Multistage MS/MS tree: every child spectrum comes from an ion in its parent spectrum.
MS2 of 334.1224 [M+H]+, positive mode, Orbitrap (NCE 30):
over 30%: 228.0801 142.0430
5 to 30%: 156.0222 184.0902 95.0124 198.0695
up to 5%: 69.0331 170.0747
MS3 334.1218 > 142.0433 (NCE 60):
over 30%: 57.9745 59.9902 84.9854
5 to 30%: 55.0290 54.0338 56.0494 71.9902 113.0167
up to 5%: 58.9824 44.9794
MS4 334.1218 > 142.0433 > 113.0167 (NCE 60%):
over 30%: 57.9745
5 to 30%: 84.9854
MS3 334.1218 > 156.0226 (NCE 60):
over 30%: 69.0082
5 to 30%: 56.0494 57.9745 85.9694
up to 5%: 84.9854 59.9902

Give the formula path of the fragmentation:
C16H20N3O3S+ -(C11H12O3)-> C5H8N3S+ -(CH3N)-> C4H5N2S+
C16H20N3O3S+ -(C11H14O2)-> C5H6N3OS+
Which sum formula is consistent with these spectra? C16H19N3O3S. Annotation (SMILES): c1(C2OCC(C)(C(=O)Nc3nnc(CC)s3)CO2)ccccc1.
